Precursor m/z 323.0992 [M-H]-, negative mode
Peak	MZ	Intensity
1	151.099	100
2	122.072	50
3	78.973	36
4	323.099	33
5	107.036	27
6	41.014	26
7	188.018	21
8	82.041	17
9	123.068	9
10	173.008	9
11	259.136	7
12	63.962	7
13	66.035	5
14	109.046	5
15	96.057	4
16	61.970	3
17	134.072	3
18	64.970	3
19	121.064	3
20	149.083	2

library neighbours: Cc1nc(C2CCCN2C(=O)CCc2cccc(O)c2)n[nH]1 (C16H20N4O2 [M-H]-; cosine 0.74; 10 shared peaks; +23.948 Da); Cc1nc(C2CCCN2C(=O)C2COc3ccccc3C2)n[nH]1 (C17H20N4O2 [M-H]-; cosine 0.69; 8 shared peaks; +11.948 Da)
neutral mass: 324.1056
candidate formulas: C16H21ClN2OS (+0.5 ppm), C22H13FN2 (+0.6 ppm), C12H22FN2O3PS (-2.5 ppm), C14H17FN4O2S (+2.6 ppm), C8H19F3N4O4S (-4.4 ppm); 28 CHNOPSFCl formulas within 5 ppm
formula: C14H17FN4O2S
fragments: 151.099 C7H11N4-; 122.072 C6H8N3-; 78.973 HNO2S-
rdbe: 8
name: 3-{1-[(3-FLUOROPHENYL)METHANESULFONYL]PYRROLIDIN-2-YL}-5-METHYL-4H-1,2,4-TRIAZOLE
smiles: Cc1nc(C2CCCN2S(=O)(=O)Cc2cccc(F)c2)n[nH]1
instrument: Orbitrap ID-X, MSn scans merged into one pseudo-MS2
collision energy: stepped or merged NCE 20/30/40/60
